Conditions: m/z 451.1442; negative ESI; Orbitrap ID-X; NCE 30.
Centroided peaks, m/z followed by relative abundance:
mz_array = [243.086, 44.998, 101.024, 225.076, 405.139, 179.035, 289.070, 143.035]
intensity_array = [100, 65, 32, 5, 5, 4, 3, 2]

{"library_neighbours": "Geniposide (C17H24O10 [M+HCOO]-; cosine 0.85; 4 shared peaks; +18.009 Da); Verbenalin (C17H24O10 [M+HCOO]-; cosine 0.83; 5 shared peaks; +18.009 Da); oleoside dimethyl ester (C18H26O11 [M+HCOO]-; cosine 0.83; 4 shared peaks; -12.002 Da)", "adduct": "[M+HCOO]-", "formula": "C17H26O11", "fragments": "243.086 C11H15O6-, 101.024 C4H5O3-, 44.998 CHO2-", "np_class": "Terpenoids / Monoterpenoids / Iridoids monoterpenoids", "name": "Shanzhiside methyl ester", "smiles": "COC(=O)C1=COC(OC2OC(CO)C(O)C(O)C2O)C2C1C(O)CC2(C)O", "reported_from": "Barleria lupulina, Lamium amplexicaule and others"}
